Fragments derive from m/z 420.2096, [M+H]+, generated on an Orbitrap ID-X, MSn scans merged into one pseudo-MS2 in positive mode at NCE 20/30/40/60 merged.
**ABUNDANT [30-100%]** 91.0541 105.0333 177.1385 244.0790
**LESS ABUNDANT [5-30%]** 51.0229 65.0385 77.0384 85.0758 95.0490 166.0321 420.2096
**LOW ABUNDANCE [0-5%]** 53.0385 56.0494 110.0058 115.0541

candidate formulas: C23H31FNO3P (-0.6 ppm), C19H32Cl2FN5 (+1.1 ppm), C12H25F4N9O3 (+1.6 ppm), C25H29N3OS (-1.9 ppm); 54 CHNOPSFCl formulas within 5 ppm
formula: C25H29N3OS
fragments: 244.0790 C14H14NOS+; 177.1385 C11H17N2+; 105.0333 C7H5O+; 91.0541 C7H7+; 51.0229 C4H3+
name: N-{3-[(4-benzylpiperazin-1-yl)methyl]-5-ethylthiophen-2-yl}benzamide
smiles: CCc1cc(CN2CCN(Cc3ccccc3)CC2)c(NC(=O)c2ccccc2)s1
